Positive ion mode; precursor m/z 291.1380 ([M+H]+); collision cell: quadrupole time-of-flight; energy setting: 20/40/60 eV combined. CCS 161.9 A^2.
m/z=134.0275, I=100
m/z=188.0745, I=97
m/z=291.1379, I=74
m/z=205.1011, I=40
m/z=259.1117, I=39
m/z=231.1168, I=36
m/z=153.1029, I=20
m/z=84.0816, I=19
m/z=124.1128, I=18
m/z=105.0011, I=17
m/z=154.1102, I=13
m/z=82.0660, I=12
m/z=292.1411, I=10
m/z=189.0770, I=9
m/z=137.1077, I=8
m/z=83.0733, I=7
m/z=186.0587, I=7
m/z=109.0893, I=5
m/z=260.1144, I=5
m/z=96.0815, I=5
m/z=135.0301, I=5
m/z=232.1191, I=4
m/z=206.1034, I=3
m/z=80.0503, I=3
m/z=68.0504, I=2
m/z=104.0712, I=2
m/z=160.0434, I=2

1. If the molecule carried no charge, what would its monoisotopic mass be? 290.1300
2. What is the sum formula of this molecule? C12H22N2O4S
3. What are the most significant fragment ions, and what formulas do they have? 259.1117 C11H19N2O3S+, 231.1168 C10H19N2O2S+, 205.1011 C8H17N2O2S+, 188.0745 C8H14NO2S+, 153.1029 C8H13N2O+, 134.0275 C4H8NO2S+, 124.1128 C8H14N+, 84.0816 C5H10N+
4. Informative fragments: 84.0816 = tetrahydropyridinium (piperidine type)
5. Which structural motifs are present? amide; methoxy; sulfonamide; piperidine
6. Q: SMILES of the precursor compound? COC(C)C(=O)NC1CCN(S(=O)(=O)C2CC2)CC1
